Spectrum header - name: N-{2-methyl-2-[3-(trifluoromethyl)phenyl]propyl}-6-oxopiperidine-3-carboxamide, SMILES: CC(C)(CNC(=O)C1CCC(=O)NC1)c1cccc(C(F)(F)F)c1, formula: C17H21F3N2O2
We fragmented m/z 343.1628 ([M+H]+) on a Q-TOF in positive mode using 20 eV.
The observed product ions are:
323.1570 999
303.1508 986
343.1631 614
202.0868 151
179.0873 98
283.1447 98
178.1033 42
210.1097 35
159.0815 28
314.1365 26
198.0580 20
Collision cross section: 171.6
